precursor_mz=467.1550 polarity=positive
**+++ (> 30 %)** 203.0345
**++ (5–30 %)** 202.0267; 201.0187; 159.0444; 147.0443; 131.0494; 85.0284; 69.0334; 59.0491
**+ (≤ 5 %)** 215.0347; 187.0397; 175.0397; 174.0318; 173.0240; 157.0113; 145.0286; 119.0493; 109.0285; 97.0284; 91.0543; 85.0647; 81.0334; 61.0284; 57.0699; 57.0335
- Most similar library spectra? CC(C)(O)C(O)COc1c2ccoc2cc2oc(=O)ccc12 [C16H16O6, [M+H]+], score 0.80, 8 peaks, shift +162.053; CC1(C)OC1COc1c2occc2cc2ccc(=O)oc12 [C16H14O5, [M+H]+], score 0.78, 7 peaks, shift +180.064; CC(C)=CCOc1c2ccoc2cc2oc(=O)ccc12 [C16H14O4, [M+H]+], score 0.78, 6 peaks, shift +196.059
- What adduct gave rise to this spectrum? [M+H]+
- Candidate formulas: C24H29ClFO4P (+0.3 ppm), C22H26O11 (+0.5 ppm), C14H30N2O13S (+1.9 ppm); 165 CHNOPSFCl formulas within 5 ppm
- Composition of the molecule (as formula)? C22H26O11
- For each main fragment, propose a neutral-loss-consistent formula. 203.0345 C11H7O4+; 202.0267 C11H6O4+; 201.0187 C11H5O4+; 159.0444 C10H7O2+; 85.0284 C4H5O2+
- Is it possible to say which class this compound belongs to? Phenylpropanoids and polyketides > Coumarins and derivatives > Furanocoumarins
- Anyone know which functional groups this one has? alcohol; glycoside; benzene ring; furan
- Please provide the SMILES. CC(C)(OC1OC(CO)C(O)C(O)C1O)C(O)COc1c2ccoc2cc2oc(=O)ccc12
- Occurrence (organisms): Prangos pabularia
- Instrument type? Orbitrap ID-X
- Collision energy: NCE 60
